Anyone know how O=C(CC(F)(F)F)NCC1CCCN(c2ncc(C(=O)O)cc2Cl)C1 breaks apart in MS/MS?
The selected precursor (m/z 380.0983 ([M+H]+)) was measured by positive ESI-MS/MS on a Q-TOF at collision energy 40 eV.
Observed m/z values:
strong (>30%): 185.0120 362.0890
medium (5-30%): 81.0707 98.0972 155.0016 173.0117 199.0279 208.0953 225.0439 253.0748 342.0829 360.0927
Collision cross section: 179.5
